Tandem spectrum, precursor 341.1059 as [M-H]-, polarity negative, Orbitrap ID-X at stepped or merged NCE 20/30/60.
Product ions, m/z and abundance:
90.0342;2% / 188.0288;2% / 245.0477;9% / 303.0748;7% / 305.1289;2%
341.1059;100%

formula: C19H19ClN2O2
smiles: C1(C(=O)Nc2cc(C(=O)Nc3ccccc3)ccc2Cl)CCCC1
